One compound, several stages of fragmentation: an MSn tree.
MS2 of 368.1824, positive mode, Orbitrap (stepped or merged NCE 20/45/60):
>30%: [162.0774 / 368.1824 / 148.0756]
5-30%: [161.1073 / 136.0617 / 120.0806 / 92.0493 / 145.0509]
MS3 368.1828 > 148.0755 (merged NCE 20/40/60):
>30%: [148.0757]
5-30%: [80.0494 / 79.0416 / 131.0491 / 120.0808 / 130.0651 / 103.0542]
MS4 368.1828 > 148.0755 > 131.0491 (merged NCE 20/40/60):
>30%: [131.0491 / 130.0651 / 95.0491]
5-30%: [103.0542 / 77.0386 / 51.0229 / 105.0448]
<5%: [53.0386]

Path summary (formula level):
C18H22N7O2+ -(C9H12N6O)-> C9H10NO+ -(H3N)-> C9H7O+
- Which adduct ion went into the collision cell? [M+H]+
- Neutral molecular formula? C18H21N7O2
- In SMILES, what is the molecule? CC(C(=O)N(C)C1CCOC1c1cccnc1)n1cnc2c(N)ncnc21
